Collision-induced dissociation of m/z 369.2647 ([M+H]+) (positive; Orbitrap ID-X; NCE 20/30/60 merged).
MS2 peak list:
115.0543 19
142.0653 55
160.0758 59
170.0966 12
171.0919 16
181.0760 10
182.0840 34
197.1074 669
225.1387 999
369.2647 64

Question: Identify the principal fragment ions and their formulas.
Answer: 225.1387 C15H17N2+; 197.1074 C13H13N2+; 142.0653 C10H8N+
Question: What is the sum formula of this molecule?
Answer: C22H32N4O
Question: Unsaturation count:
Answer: 9
Question: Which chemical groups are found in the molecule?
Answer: alcohol, secondary amine, tertiary amine, aniline nitrogen, benzene ring, pyridine, piperidine
Question: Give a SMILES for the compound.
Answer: OC(CNCc1cc2ccccc2nc1N1CCCCC1)CN1CCCC1
